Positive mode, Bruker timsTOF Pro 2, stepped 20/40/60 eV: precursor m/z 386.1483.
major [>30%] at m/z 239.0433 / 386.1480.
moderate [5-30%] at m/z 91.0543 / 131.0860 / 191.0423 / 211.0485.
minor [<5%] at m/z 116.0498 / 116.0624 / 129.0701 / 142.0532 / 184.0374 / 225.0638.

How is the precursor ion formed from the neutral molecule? [M+H]+
Deduce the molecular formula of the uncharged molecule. C21H18F3N3O
Best-matching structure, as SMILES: c1ccccc1C1CCN(C(=O)c2ccc(-n3ccc(C(F)(F)F)n3)cc2)C1
